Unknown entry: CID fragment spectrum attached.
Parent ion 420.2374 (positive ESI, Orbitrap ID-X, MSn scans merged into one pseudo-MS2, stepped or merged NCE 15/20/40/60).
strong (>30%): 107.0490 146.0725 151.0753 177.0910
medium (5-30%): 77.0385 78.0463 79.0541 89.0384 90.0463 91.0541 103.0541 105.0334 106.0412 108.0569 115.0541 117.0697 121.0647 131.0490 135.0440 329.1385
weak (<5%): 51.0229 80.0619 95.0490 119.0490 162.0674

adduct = [M+NH4]+
formula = C23H30O6
smiles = c1(OCC(=O)OC(C)(C)C)cccc(C(O)CCc2ccc(OC)c(OC)c2)c1
